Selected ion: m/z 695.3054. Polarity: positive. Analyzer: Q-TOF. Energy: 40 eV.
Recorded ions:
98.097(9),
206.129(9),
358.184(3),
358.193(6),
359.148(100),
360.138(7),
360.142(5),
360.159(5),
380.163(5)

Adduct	[2M+Na]+
Formula	C19H20N4O2
Smiles	O=C(NCc1cccc(N2CCOCC2)n1)c1ccc2cc[nH]c2c1
Name	N-{[6-(morpholin-4-yl)pyridin-2-yl]methyl}-1H-indole-6-carboxamide
